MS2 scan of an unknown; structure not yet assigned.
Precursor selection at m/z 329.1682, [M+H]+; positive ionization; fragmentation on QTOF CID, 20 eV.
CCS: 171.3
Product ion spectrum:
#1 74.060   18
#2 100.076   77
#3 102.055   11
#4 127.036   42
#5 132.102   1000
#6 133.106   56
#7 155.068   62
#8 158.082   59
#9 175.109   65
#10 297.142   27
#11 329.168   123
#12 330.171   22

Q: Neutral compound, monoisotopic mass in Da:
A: 328.1598
Q: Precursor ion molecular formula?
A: C16H23F2N2O3+
Q: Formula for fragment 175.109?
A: C7H15N2O3+
Q: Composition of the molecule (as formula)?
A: C16H22F2N2O3
Q: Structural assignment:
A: CCC(NC(=O)N1CCOC(COC)C1)c1ccc(F)cc1F
